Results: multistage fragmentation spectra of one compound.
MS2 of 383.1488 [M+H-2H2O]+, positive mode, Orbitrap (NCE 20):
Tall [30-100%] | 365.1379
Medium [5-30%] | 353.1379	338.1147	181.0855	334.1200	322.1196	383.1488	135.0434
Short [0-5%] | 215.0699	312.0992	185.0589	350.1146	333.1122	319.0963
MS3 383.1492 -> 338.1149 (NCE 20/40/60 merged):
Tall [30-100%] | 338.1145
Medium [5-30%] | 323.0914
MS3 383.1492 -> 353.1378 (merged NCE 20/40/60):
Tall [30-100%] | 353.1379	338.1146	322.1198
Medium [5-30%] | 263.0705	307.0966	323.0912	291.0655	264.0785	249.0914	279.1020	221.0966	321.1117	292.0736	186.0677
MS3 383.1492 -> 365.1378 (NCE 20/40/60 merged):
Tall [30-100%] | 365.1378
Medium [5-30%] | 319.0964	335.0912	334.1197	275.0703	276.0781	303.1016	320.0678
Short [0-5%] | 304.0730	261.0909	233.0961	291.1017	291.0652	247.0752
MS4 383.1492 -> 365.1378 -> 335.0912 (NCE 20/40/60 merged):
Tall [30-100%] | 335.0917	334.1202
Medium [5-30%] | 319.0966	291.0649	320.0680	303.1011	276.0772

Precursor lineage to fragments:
C22H23O6+ -(C2H5O)-> C20H18O5+
C22H23O6+ -(CH2O)-> C21H21O5+
C22H23O6+ -(H2O)-> C22H21O5+ -(C2H6)-> C20H15O5+
1. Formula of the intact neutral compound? C22H26O8
2. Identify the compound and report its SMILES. COc1cc(C2c3cc4c(cc3C(O)C(CO)C2CO)OCO4)cc(OC)c1OC
3. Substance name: Picropodophyllol
